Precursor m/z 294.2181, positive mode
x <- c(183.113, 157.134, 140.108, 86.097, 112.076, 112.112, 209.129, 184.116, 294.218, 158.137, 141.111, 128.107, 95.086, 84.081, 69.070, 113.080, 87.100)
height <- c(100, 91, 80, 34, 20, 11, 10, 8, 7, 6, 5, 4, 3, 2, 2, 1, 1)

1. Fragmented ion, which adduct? [M+H]+
2. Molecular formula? C16H27N3O2
3. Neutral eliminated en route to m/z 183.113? C7H13N
4. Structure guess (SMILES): C(CC1=CCCC1)NC(=O)NCCC(=O)N1CCCCC1
5. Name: 3-[2-(cyclopent-1-en-1-yl)ethyl]-1-[3-oxo-3-(piperidin-1-yl)propyl]urea
6. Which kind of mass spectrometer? Bruker timsTOF Pro 2
7. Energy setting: stepped 20/40/60 eV
8. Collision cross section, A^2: 177.7
